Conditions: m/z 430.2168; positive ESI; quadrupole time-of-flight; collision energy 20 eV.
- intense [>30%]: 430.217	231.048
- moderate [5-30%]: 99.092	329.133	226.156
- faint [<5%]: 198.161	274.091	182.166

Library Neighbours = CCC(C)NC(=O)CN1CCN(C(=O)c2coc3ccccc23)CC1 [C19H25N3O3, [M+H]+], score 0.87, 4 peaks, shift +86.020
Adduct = [M+H]+
Candidate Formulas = C20H38ClF2NS2 (-1.6 ppm), C23H31N3O3S (+2.1 ppm), C16H25F6N7 (+4.6 ppm), C25H32FNO2S (-9.9 ppm); 107 CHNOPSFCl formulas within 10 ppm
Formula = C23H31N3O3S
Smiles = CCC(C)NC(=O)CN1CCN(C(=O)c2cc(-c3ccc(OC)cc3)c(C)s2)CC1
